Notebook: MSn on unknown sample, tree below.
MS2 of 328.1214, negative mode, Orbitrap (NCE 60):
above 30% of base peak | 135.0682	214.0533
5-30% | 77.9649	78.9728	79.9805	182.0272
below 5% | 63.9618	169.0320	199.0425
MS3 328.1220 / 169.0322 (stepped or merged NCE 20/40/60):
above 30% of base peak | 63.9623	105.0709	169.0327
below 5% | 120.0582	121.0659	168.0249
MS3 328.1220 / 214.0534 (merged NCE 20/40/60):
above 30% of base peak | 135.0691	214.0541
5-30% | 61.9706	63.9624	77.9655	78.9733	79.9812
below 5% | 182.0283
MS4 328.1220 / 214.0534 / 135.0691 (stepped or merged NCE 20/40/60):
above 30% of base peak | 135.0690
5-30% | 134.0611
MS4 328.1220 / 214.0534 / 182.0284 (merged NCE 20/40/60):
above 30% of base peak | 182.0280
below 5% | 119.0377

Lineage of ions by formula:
C15H22NO5S-, minus C7H13NO3 gives C8H9O2S-
C15H22NO5S-, minus C6H10O2 gives C9H12NO3S-, minus CH4O gives C8H8NO2S-
Which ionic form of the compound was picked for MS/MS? [M-H]-. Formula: C15H23NO5S. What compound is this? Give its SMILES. COc1cc(C)c(C)cc1S(=O)(=O)NCC1(O)CCOCC1.
